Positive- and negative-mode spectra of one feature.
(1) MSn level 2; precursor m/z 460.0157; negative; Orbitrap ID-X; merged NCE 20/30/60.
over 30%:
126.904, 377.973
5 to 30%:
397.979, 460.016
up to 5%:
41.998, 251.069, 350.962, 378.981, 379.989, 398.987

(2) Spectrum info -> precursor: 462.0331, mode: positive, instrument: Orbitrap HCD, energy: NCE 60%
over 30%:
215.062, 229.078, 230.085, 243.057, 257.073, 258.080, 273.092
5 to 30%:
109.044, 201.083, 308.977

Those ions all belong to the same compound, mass 461.0230 from 460.0157 as [M-H]-, 461.0258 from 462.0331 as [M+H]+.
Formula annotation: C16H17FIN3O4
Top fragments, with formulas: from the [M-H]- precursor, 397.979 C14H10FIN3O2-; 126.904 I-
Give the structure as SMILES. N(c1ccc(I)cc1F)c1c(C(=O)NOCCO)cc(C)c(=O)n1C
